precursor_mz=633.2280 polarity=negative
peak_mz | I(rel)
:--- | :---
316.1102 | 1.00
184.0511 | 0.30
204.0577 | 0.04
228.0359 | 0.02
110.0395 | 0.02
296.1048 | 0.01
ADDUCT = [2M-H]-
FORMULA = C16H16FN3O3
PRECURSOR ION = C32H31F2N6O6-
FRAGMENTS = 316.1102 C16H15FN3O3-, 204.0577 C10H7FN3O-, 184.0511 C10H6N3O-
RDBE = 10
GROUPS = carboxylic acid, amide, benzene ring, pyrazole, aryl fluoride
SMILES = O=C(O)c1ccc(F)c(NC(=O)c2ccn(C3CCCC3)n2)c1
INSTRUMENT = Bruker timsTOF Pro 2
COLLISION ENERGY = 20/40/60 eV combined
CCS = 236.7
